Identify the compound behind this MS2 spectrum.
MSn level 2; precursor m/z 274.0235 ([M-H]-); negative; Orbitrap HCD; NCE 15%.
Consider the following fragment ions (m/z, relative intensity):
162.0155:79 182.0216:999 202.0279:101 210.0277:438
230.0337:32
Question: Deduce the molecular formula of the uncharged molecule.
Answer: C10H5F4N3O2
Question: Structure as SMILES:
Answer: O=C(O)c1nnn(-c2ccccc2F)c1C(F)(F)F
